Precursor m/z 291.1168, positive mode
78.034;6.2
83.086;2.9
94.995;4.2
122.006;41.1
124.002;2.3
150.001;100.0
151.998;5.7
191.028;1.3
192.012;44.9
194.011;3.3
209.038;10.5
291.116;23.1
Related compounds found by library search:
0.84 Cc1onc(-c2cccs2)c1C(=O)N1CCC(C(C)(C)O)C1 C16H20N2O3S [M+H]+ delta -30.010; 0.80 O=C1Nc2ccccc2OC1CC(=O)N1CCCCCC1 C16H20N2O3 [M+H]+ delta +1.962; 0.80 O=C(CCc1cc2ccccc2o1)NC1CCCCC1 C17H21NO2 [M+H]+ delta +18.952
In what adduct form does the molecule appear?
[M+H]+
What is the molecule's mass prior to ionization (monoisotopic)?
290.1089
Which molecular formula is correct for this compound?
C15H18N2O2S
Annotate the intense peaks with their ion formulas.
209.038 C9H9N2O2S+, 192.012 C9H6NO2S+, 150.001 C7H4NOS+, 122.006 C6H4NS+
Give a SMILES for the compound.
Cc1onc(-c2cccs2)c1C(=O)NC1CC(C)(C)C1
Which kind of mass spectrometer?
Bruker timsTOF Pro 2
Which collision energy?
stepped 20/40/60 eV
CCS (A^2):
167.4
